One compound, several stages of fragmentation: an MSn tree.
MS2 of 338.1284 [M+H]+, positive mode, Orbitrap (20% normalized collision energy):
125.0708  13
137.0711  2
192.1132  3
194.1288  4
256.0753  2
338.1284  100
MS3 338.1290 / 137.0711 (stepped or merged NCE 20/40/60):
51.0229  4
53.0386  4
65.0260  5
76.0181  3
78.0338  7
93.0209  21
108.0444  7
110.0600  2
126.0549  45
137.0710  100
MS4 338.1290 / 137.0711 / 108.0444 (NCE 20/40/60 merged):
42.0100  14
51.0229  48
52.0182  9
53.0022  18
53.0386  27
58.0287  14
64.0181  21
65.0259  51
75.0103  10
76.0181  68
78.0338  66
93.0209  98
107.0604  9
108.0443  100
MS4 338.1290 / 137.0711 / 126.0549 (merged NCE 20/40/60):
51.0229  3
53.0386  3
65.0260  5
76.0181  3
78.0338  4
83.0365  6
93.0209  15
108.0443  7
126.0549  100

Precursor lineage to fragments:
C14H20N5O3S+, minus C7H11N3O2S gives C7H9N2O+, minus CH3N gives C6H6NO+
Formula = C14H19N5O3S
Smiles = COc1ccnc(N2CCN(S(=O)(=O)c3cn[nH]c3C)CC2)c1
